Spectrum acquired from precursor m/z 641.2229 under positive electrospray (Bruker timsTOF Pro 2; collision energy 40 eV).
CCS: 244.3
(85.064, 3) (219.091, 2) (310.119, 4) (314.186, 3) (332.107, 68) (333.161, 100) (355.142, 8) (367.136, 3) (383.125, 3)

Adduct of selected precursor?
[2M+Na]+
Neutral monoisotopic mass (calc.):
309.1176
What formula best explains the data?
C16H17F2NO3
Count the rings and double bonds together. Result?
8
Top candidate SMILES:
O=C(O)C1CC2CCCCC2N1C(=O)c1cccc(F)c1F
Which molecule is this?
1-(2,3-difluorobenzoyl)-octahydro-1H-indole-2-carboxylic acid
